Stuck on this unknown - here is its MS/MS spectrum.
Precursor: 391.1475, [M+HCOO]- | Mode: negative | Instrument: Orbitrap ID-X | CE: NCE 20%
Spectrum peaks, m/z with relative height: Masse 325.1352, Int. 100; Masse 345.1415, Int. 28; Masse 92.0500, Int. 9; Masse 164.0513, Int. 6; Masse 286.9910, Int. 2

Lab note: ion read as [M+HCOO]-, so M = 391.1475 - 44.9982 = 346.1493 Da.
33 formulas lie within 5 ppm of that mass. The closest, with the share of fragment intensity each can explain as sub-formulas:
C19H20F2N2O2 0.0 ppm, 99%
C14H26N4O2S2 -1.2 ppm, 99%
C12H20F2N8S -1.9 ppm, 99%
C22H22N2S -3.1 ppm, 99%
Fragments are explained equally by C19H20F2N2O2 and C22H22N2S; identified formula C19H20F2N2O2 (0.0 ppm, RDBE 10).
Explaining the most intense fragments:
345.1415 C19H19F2N2O2-, loss of formic acid from the adduct (CH2O2)
325.1352 C19H18FN2O2-, loss of CH3FO2
164.0513 C9H7FNO-, loss of C11H14FNO3
92.0500 C6H6N-, loss of C14H15F2NO4
Structure: CC(C(=O)NC(C)(C)C(=O)Nc1ccccc1)c1c(F)cccc1F (C19H20F2N2O2).
